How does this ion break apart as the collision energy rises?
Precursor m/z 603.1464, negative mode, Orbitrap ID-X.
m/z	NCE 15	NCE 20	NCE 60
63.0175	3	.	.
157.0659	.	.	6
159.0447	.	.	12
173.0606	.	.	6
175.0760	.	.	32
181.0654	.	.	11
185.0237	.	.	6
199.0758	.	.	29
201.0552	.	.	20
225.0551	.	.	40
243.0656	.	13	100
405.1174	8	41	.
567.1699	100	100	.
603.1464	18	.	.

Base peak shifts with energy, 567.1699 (C26H31O14-) first, then 243.0656 (C14H11O4-) at the top of the ramp.
ADDUCT: [M+Cl]-
FORMULA: C26H32O14
SMILES: OCC1OC(Oc2cc(O)cc(C=Cc3ccc(OC4OC(CO)C(O)C(O)C4O)cc3O)c2)C(O)C(O)C1O
NAME: Mulberroside A
REPORTED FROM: Morus alba, Morus nigra, Morus lhou
